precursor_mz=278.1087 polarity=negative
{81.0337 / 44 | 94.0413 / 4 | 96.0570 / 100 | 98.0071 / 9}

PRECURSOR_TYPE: [M-H]-. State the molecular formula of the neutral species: C12H17N5OS. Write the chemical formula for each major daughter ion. 98.0071 C4H4NS-; 96.0570 C4H6N3-; 94.0413 C4H4N3-. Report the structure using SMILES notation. CCC(NC(=O)Nc1ccnn1C)c1nc(C)cs1. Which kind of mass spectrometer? Bruker timsTOF Pro 2. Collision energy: 40 eV. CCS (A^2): 172.1.
